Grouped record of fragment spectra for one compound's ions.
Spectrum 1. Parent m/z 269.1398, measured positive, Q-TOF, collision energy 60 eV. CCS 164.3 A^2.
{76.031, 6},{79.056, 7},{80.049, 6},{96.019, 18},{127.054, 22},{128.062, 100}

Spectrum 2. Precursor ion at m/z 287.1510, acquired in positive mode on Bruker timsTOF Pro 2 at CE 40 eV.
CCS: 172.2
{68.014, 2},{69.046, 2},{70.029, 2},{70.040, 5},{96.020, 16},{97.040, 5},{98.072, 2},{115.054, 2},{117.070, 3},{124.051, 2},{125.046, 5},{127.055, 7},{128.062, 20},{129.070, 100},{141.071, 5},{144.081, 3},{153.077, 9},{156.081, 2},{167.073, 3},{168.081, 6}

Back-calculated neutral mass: 286.1431 from 269.1398 as [M+H-H2O]+; 286.1437 from 287.1510 as [M+H]+.
Elemental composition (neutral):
C15H18N4O2
Assigned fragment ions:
from the [M+H]+ precursor, 153.077 C6H9N4O+; 129.070 C10H9+; 128.062 C10H8+; 127.055 C10H7+; 96.020 C3H2N3O+
Tentative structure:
CCn1nncc1C(=O)NCC1(O)Cc2ccccc2C1
